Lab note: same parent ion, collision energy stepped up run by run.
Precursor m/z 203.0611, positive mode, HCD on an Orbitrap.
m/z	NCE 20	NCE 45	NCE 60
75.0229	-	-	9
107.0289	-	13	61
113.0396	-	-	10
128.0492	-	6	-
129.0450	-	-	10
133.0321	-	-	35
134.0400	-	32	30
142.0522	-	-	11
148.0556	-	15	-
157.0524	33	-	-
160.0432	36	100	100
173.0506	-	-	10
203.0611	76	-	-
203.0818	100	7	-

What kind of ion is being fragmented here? [M+H-H2O]+
Elemental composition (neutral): C11H9FN2O2
Compound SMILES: Cc1cc(C(=O)O)nn1-c1ccc(F)cc1
